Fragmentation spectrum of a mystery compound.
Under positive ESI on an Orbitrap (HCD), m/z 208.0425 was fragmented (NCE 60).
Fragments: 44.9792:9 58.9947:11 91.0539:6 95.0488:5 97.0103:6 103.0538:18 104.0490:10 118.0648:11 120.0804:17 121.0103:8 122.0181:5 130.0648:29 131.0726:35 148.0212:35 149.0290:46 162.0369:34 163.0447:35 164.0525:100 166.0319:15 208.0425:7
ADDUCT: [M+H]+
FORMULA: C10H9NO2S
SMILES: Cc1ccc2c(C)c(C(=O)O)sc2n1
